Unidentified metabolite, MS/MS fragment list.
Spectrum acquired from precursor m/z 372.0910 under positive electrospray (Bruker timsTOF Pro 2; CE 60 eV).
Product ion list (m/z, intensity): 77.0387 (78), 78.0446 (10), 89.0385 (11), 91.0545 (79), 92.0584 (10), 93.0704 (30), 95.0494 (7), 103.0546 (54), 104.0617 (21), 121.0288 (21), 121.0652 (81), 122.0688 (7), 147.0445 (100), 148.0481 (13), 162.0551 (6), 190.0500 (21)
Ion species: [M+H]+
Which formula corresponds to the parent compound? C19H17NO5S
SMILES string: CC(NC(=O)c1cc(=O)c2ccccc2o1)c1ccc(S(C)(=O)=O)cc1
